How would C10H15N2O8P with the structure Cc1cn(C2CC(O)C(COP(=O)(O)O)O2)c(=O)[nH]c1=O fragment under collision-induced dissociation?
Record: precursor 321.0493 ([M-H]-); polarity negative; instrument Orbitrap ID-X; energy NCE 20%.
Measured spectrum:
peak	Ion m/z	rel. int.	Annotation
1	78.9584	0.38	O3P-
2	96.9689	0.04	H2O4P-
3	125.0349	0.18	C5H5N2O2-
4	176.9949	0.11
5	195.0054	0.66
6	253.0496	0.12
7	321.0482	1.00	C10H14N2O8P-
